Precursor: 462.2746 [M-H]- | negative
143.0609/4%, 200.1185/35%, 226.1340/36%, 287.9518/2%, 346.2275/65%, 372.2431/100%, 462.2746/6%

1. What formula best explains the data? C28H37N3O3
2. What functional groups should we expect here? carboxylic acid; tertiary amine; benzene ring; piperidine; imidazole
3. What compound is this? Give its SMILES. O=C(O)C(C)(C)c1ccc(CCN2CCC(c3nc4ccccc4n3CCOCC)CC2)cc1
4. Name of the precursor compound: Bilastine
5. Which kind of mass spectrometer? Orbitrap ID-X
6. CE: merged NCE 20/30/60
